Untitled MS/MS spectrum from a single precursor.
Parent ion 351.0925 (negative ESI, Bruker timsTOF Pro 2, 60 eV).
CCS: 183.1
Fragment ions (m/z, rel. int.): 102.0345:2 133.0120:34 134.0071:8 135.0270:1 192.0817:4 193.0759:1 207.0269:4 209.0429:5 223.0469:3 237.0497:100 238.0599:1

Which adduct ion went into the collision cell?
[M-H]-
What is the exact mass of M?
352.0994
Any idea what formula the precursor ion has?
C18H15N4O2S-
Which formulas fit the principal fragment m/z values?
237.0497 C14H9N2S-
Determine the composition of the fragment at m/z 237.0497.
C14H9N2S-
What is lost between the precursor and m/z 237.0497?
C4H6N2O2
What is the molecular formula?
C18H16N4O2S
Double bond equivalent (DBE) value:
13
Present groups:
amide; urea; thioether; benzene ring
Output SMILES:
NC(=O)NC(=O)CCSc1nnc(-c2ccccc2)c2ccccc12
